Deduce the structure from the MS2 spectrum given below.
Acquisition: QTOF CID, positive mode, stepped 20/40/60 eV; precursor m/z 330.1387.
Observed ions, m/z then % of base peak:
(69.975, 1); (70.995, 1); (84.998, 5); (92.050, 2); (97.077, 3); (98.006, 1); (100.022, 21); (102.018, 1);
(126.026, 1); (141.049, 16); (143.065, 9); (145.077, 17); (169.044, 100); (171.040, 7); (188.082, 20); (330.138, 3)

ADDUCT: [M+H]+
NEUTRAL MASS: 329.1310
PRECURSOR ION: C16H20N5OS+
FRAGMENTS: 188.082 C10H10N3O+; 169.044 C7H9N2OS+; 100.022 C4H6NS+
FORMULA: C16H19N5OS
RDBE: 10
GROUPS: amide, aniline nitrogen, benzene ring, imidazole, thiazole
SMILES: Cc1nc(N(C)C)sc1C(=O)NC(C)c1nc2ccccc2[nH]1
